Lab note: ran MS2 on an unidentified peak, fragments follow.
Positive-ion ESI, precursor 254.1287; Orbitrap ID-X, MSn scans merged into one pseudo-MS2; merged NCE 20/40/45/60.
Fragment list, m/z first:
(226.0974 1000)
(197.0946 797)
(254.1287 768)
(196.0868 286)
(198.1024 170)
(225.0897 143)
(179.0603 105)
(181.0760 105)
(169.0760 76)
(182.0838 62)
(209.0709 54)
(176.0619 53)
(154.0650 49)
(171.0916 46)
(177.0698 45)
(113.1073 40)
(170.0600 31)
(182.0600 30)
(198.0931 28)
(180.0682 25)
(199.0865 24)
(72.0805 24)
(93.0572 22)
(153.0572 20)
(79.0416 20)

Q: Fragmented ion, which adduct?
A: [M+H]+
Q: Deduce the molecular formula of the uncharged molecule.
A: C15H15N3O
Q: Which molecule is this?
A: Ethacridine
Q: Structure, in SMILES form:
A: CCOc1ccc2nc3cc(N)ccc3c(N)c2c1
